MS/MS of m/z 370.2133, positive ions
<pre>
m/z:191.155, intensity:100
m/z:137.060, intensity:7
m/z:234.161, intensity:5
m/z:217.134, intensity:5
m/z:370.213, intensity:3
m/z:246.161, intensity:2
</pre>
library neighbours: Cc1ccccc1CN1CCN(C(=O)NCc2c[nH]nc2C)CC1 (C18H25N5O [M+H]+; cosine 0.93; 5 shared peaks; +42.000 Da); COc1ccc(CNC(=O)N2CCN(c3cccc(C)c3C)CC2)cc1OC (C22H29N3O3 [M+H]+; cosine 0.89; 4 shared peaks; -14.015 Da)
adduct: [M+H]+
neutral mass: 369.2052
formula: C21H27N3O3
fragments: 234.161 C13H20N3O+; 217.134 C13H17N2O+; 191.155 C12H19N2+; 137.060 C8H9O2+
smiles: COc1cc(CNC(=O)N2CCN(c3cccc(C)c3C)CC2)ccc1O
name: 4-(2,3-dimethylphenyl)-N-[(4-hydroxy-3-methoxyphenyl)methyl]piperazine-1-carboxamide
instrument: Bruker timsTOF Pro 2
collision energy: 20 eV
ccs: 186.1
